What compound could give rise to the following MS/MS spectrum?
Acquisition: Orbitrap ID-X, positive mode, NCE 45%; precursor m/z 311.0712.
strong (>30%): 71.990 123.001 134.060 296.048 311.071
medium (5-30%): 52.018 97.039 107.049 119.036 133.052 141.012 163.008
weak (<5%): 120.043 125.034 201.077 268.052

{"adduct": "[M+H]+", "neutral_losses": "CH3 (a methyl radical) to 296.048", "formula": "C14H10N6OS", "smiles": "COc1ccccc1-c1nnc2sc(-c3cnccn3)nn12"}
